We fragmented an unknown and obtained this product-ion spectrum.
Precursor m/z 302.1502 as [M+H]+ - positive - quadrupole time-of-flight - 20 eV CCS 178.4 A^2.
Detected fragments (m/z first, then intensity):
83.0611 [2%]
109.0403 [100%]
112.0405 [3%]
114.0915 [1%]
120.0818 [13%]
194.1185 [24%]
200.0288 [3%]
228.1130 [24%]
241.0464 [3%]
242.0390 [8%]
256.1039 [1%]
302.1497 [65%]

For [M+H]+ the neutral molecule weighs 302.1502 - 1.0073 = 301.1429.
Q: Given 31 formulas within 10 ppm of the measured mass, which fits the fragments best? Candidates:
C16H19N3O3 +0.9 ppm, 92%
C10H20N7O2P +4.4 ppm, 92%
C9H16FN9O2 +6.1 ppm, 92%
The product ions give C16H19N3O3 and C10H20N7O2P the same support; formula: C16H19N3O3 (+0.9 ppm, RDBE 9).
The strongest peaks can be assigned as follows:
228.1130 C13H14N3O+, loss of C3H6O2 (methyl acetate or propionic acid)
194.1185 C11H16NO2+, loss of C5H4N2O
120.0818 C8H10N+, loss of C8H10N2O3; phenylalanine immonium
109.0403 C5H5N2O+, loss of C11H15NO2
Final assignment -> ethyl 2-[(5-methyl-1H-pyrazol-4-yl)formamido]-3-phenylpropanoate, C16H19N3O3, c1(CC(NC(=O)c2cn[nH]c2C)C(=O)OCC)ccccc1
